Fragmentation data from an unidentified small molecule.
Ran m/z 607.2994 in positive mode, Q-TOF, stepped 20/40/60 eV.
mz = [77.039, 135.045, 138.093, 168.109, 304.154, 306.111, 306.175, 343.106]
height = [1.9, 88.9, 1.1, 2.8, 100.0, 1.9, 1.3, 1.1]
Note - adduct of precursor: [2M+H]+. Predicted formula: C17H21NO4. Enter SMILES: C12CCCCC1N(C(=O)c1ccccc1OC)C(C(=O)O)C2.
